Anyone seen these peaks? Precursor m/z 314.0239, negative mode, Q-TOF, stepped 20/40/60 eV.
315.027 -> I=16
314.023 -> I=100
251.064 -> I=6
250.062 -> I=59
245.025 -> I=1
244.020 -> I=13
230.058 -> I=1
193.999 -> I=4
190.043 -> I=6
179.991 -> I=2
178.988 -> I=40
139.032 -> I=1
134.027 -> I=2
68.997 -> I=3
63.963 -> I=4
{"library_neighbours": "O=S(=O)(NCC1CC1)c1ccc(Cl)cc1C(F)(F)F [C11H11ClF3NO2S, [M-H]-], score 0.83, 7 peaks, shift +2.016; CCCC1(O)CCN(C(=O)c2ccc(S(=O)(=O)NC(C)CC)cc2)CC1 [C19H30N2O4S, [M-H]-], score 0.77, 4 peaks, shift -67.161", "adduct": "[M-H]-", "formula": "C11H13ClF3NO2S", "fragments": "244.020 C10H11ClNO2S-; 178.988 C7H3ClF3-; 68.997 CF3-; 63.963 O2S-", "smiles": "CCC(C)NS(=O)(=O)c1ccc(Cl)cc1C(F)(F)F"}
